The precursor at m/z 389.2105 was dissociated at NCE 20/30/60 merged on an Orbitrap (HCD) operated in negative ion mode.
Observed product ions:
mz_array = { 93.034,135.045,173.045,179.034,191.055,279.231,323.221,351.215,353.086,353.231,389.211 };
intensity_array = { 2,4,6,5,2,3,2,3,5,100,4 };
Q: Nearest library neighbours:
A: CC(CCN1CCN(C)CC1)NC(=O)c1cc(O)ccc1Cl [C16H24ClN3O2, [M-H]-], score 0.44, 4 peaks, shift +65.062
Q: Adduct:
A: [M+Cl]-
Q: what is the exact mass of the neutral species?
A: 354.2406
Q: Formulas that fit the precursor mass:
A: C16H30F4N4 (+1.2 ppm), C20H34O5 (+1.3 ppm), C14H27FN10 (+1.9 ppm); 12 CHNOPSFCl formulas within 5 ppm
Q: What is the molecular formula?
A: C20H34O5
Q: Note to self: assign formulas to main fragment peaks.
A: 353.231 C20H33O5-; 135.045 C8H7O2-
Q: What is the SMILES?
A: OCC12CCC(C)C(C)(CCC(CO)CCO)C1CCC=C2C(=O)O
